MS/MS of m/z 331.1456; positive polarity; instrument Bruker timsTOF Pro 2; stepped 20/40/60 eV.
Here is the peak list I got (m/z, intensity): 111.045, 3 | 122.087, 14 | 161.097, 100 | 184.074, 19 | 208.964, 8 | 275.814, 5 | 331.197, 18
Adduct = [M+H]+
Candidate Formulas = C19H23O3P (-0.5 ppm), C18H19FN2O3 (+1.1 ppm), C11H25ClFN4O2P (-1.3 ppm), C18H19F5 (-7.2 ppm), C11H24FN2O6P (+8.2 ppm); 59 CHNOPSFCl formulas within 10 ppm
Formula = C18H19FN2O3
Fragments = 184.074 C12H10NO+
Smiles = O(C)c1ccc(C(NC(=O)Cn2cc(F)ccc2=O)C2CC2)cc1
